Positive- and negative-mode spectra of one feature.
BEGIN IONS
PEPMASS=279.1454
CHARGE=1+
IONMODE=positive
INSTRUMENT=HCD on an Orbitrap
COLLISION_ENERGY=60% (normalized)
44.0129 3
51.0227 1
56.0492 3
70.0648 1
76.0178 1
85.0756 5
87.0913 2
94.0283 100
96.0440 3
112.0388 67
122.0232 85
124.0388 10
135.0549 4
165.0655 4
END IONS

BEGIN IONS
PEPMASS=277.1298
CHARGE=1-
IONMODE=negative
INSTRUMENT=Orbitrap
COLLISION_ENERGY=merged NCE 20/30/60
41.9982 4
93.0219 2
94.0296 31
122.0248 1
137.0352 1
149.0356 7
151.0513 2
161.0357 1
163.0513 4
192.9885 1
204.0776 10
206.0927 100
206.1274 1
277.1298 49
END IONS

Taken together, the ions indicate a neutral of 278.1381 from 279.1454 as [M+H]+, 278.1371 from 277.1298 as [M-H]-.
1. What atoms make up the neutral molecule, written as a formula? C13H18N4O3
2. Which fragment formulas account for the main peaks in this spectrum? from the [M+H]+ precursor, 165.0655 C8H9N2O2+; 124.0388 C6H6NO2+; 122.0232 C6H4NO2+; 94.0283 C5H4NO+; 85.0756 C4H9N2+
3. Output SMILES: CCNC(=O)N1CCN(C(=O)c2cncc(O)c2)CC1
